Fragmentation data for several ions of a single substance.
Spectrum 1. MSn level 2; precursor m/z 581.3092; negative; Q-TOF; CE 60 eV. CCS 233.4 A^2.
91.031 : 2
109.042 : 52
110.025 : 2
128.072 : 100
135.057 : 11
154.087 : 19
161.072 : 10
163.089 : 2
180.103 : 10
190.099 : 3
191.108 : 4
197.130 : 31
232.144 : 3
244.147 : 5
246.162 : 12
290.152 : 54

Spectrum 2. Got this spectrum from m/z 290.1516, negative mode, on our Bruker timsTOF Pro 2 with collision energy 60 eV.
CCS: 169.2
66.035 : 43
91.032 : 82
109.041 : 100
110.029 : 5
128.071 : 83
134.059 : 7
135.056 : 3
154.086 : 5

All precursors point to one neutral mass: 291.1582 from 581.3092 as [2M-H]-; 291.1589 from 290.1516 as [M-H]-.
Q: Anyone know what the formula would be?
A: C15H21N3O3
Q: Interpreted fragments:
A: from the [2M-H]- precursor, 290.152 C15H20N3O3-; 197.130 C10H17N2O2-; 154.087 C8H12NO2-; 128.072 C6H10NO2-; 109.042 C5H5N2O-
Q: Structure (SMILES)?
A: O=C(O)CN(CC1CC1)C1CC(NC(=O)c2ccc[nH]2)C1
